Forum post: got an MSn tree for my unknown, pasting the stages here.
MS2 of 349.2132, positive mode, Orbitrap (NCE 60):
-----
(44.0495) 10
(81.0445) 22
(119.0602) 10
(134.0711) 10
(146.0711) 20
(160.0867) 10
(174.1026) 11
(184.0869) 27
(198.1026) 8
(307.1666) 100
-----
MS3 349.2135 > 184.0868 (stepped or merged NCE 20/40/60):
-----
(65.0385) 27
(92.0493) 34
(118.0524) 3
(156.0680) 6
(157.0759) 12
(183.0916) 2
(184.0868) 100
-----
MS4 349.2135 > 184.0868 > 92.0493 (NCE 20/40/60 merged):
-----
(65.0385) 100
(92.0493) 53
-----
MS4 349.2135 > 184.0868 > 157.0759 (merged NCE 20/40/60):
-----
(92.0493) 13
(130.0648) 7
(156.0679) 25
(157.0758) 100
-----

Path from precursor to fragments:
C20H25N6+ -(C9H15N3)-> C11H10N3+ -(C5H4N2)-> C6H6N+
C20H25N6+ -(C9H15N3)-> C11H10N3+ -(CHN)-> C10H9N2+
- Precursor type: [M+H]+
- Best-fit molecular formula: C20H24N6
- Tentative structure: CC(C)n1c(N2CC3CN(c4ccncn4)CC3C2)nc2ccccc21
- Which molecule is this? 1-(propan-2-yl)-2-[5-(pyrimidin-4-yl)-octahydropyrrolo[3,4-c]pyrrol-2-yl]-1H-1,3-benzodiazole
